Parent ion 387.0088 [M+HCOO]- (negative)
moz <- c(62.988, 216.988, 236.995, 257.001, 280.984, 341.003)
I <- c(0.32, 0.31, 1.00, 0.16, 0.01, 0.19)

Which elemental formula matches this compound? C8H5F11O2
Fragment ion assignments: 341.003 C8H4F11O2-, 257.001 C7H2F9-, 236.995 C7HF8-
Rings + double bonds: 1
Structure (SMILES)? C(F)(F)(C(F)(F)C(F)(F)F)C(F)(F)C(F)(F)CCC(=O)O
Which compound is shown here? 2H,2H,3H,3H-Perfluorooctanoic acid
Instrument: Orbitrap ID-X
Energy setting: NCE 20
